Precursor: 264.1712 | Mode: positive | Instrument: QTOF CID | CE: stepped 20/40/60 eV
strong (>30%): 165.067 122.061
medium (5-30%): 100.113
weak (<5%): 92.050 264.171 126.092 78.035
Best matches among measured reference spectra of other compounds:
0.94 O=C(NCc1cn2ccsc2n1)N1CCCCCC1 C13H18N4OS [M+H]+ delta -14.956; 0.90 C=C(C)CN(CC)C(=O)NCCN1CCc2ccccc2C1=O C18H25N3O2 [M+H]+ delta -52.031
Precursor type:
[M+H]+
Candidate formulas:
C7H21N9S (-0.5 ppm), C14H21N3O2 (+2.1 ppm), C13H26ClNO2 (-4.9 ppm), C9H22ClN7 (+5.3 ppm), C7H18FN9O (+7.9 ppm); 7 CHNOPSFCl formulas within 10 ppm
Molecular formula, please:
C14H21N3O2
Double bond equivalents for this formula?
6
In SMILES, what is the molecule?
COc1ccnc(CNC(=O)N2CCCCCC2)c1
